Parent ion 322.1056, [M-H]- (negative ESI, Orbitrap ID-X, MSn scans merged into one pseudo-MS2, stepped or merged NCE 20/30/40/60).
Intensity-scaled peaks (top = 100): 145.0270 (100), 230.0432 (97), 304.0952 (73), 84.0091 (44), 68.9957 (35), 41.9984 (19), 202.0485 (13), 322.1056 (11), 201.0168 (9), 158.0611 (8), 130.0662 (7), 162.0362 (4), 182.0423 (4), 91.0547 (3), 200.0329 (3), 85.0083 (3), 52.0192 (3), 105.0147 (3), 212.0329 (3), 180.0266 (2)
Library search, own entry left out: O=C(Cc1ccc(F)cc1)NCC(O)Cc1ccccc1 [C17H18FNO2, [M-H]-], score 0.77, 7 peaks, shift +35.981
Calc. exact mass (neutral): 323.1133
Candidate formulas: C7H14F5N7O2 (-0.1 ppm), C15H21N3OS2 (+0.8 ppm), C17H16F3NO2 (-1.4 ppm), C14H17F4NO3 (-4.9 ppm); 29 CHNOPSFCl formulas within 5 ppm
MolecularFormula: C17H16F3NO2
What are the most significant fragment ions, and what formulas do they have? 304.0952 C17H13F3NO-; 230.0432 C10H7F3NO2-; 202.0485 C9H7F3NO-; 158.0611 C10H8NO-; 145.0270 C7H4F3-; 84.0091 C3H2NO2-; 68.9957 CF3-; 41.9984 CNO-
Which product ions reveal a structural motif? 41.9984 = cyanate
Identity: N-(2-hydroxy-3-phenylpropyl)-3-(trifluoromethyl)benzamide
Structure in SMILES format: O=C(NCC(O)Cc1ccccc1)c1cccc(C(F)(F)F)c1
